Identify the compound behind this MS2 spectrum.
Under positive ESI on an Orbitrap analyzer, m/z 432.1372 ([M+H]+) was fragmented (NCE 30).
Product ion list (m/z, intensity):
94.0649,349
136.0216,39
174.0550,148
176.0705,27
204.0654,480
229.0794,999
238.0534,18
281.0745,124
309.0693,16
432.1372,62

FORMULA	C24H21N3O3S
SMILES	COc1ccccc1NC(=O)CC1SC(=Nc2ccccc2)N(c2ccccc2)C1=O
